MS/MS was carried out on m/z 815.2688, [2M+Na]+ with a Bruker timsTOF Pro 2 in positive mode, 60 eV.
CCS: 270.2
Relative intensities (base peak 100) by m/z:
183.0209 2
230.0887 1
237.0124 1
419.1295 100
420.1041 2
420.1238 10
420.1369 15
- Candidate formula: C18H19F3N4O3
- Ion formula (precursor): C36H38F6N8NaO6+
- Predicted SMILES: Cc1ccc(NC(=O)c2c(C(F)(F)F)n[nH]c2C)cc1C(=O)N1CCOCC1
